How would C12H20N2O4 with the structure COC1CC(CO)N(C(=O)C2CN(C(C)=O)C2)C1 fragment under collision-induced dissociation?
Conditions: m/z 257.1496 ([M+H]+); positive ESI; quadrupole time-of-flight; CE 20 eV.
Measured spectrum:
114.0916   0.08
132.1027   0.17
144.1025   1.00
186.1123   0.24
198.1123   0.29
215.1399   0.10
216.1234   0.26
257.1503   0.34
Collision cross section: 155.6
